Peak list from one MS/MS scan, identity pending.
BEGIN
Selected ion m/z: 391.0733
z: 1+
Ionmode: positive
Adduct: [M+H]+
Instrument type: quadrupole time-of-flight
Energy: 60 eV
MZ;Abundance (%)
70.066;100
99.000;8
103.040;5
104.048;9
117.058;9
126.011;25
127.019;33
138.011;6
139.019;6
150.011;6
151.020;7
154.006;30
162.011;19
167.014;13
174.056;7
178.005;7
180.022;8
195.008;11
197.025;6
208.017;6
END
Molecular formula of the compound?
C15H19ClN2O6S
Elucidated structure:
COC(C)(C(=O)O)C(=O)Nc1ccc(Cl)c(S(=O)(=O)N2CCCC2)c1
